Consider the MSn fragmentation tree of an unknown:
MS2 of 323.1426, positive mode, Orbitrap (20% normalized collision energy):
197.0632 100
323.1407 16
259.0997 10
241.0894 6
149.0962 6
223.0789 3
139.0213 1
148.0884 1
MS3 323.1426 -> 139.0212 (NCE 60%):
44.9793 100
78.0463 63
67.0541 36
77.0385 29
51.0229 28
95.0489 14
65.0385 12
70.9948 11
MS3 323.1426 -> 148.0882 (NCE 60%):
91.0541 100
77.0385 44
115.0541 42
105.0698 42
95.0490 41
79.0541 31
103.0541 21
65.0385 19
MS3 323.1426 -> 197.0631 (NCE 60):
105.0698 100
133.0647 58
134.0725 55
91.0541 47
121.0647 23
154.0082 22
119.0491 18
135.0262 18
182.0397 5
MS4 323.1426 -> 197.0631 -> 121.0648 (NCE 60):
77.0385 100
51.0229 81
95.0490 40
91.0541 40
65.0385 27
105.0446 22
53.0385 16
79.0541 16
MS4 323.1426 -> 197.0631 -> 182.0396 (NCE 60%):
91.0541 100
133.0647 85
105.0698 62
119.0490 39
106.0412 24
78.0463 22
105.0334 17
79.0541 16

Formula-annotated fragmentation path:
C16H23N2O3S+ -(C9H16N2O2)-> C7H7OS+
C16H23N2O3S+ -(C6H11N2O2S)-> C10H12O+
C16H23N2O3S+ -(C6H10N2O)-> C10H13O2S+ -(C2H4OS)-> C8H9O+
C16H23N2O3S+ -(C6H10N2O)-> C10H13O2S+ -(CH3)-> C9H10O2S+
{"adduct": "[M+H]+", "formula": "C16H22N2O3S", "smiles": "c1(OCC)ccc(C(C)(C)C)cc1S(=O)(=O)n1ccc(C)n1"}
